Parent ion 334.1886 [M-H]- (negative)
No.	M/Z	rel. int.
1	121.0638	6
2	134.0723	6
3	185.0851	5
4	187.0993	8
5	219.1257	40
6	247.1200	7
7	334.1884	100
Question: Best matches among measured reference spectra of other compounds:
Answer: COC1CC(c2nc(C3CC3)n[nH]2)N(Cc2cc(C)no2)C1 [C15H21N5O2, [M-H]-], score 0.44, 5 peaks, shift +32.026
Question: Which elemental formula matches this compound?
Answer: C16H25N5O3
Question: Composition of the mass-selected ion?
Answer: C16H24N5O3-
Question: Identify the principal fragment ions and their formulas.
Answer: 247.1200 C12H15N4O2-; 219.1257 C11H15N4O-; 187.0993 C10H11N4-; 185.0851 C10H9N4-; 134.0723 C7H8N3-
Question: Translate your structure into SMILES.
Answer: COC1CC(c2nc(C3CC3)n[nH]2)N(CC(=O)N2CCOCC2)C1
Question: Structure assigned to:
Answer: 2-[(2S,4R)-2-(3-cyclopropyl-1H-1,2,4-triazol-5-yl)-4-methoxypyrrolidin-1-yl]-1-(morpholin-4-yl)ethan-1-one
Question: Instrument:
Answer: Bruker timsTOF Pro 2
Question: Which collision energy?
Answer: 20/40/60 eV combined
Question: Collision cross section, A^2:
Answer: 192.9
